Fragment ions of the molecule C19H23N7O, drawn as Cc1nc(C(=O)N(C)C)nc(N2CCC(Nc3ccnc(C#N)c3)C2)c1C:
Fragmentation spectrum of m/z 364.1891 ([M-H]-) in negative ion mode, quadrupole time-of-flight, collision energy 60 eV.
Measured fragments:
118.042:100 C6H4N3-
103.030:17 C6H3N2-
117.046:9 C7H5N2-
117.032:8
91.030:6 C5H3N2-
116.026:5 C6H2N3-
142.043:3 C8H4N3-
131.062:2 C8H7N2-
120.057:2 C6H6N3-
163.060:2
203.095:2 C10H11N4O-
